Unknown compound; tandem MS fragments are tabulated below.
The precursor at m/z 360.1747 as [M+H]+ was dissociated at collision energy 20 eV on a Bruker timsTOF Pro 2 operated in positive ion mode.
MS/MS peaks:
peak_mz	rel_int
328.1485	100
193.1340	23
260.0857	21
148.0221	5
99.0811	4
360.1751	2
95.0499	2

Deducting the [M+H]+ adduct from the precursor gives 360.1747 - 1.0073 = 359.1674 Da.
65 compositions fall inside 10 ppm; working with C19H25N3O2S (+1.9 ppm; RDBE 9).
Fragment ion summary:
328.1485 C18H22N3OS+, loss of methanol (CH4O)
260.0857 C13H14N3OS+, loss of C6H12O
193.1340 C11H17N2O+, loss of C8H9NOS
148.0221 C8H6NS+, loss of C11H20N2O2
99.0811 C6H11O+, loss of C13H15N3OS
Product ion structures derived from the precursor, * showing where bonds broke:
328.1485 *C(C)(C(=O)N1CCN(Cc2nc3ccccc3s2)CC1)C1CC1
260.0857 *C(=O)N1CCN(Cc2nc3ccccc3s2)CC1
193.1340 *CN1CCN(C(=O)C(*)(C)C2CC2)CC1
148.0221 *Cc1nc2ccccc2s1
On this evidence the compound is 1-{4-[(1,3-benzothiazol-2-yl)methyl]piperazin-1-yl}-2-cyclopropyl-2-methoxypropan-1-one (C19H25N3O2S), SMILES COC(C)(C(=O)N1CCN(Cc2nc3ccccc3s2)CC1)C1CC1.
